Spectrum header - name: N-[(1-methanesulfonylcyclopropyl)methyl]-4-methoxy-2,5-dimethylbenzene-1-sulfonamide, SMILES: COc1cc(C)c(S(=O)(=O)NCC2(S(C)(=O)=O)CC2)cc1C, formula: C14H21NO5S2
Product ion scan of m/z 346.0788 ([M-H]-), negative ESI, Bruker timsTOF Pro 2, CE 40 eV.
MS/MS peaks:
78.9860:100 119.0173:24 63.9628:17 199.0434:13 135.0814:8 136.0526:5 184.0188:4 120.0582:3
CCS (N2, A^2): 182.1
